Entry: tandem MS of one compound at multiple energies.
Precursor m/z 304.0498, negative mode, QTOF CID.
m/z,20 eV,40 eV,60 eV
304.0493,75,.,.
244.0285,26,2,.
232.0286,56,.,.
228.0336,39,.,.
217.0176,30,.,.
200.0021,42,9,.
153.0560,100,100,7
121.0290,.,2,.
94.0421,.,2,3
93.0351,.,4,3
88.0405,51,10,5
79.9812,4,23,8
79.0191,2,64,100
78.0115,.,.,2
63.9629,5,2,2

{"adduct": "[M-H]-", "formula": "C11H15NO7S", "smiles": "COC(=O)c1c(C)oc(C)c1S(=O)(=O)NC(C)C(=O)O"}
